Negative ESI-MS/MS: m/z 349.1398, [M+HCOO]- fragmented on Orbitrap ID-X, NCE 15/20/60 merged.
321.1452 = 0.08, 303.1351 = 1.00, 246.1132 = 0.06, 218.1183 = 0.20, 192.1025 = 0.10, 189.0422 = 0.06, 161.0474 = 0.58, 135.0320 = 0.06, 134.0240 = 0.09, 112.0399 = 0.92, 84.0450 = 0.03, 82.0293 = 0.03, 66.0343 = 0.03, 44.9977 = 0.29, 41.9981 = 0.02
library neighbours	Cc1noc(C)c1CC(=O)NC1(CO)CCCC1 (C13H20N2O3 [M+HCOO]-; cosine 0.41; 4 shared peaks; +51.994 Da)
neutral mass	304.1423
candidate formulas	C11H20F4N2O3 (+1.9 ppm), C16H20N2O4 (-2.3 ppm), C16H26ClFS (-3.9 ppm), C15H23F2O2P (+4.0 ppm), C9H20N8O2S (-4.6 ppm); 15 CHNOPSFCl formulas within 5 ppm
formula	C16H20N2O4
neutral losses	CH2O2 (formic acid from the adduct) to 303.1351
smiles	CCCCOc1ccc(NC(=O)N2CC3CC2C(=O)O3)cc1
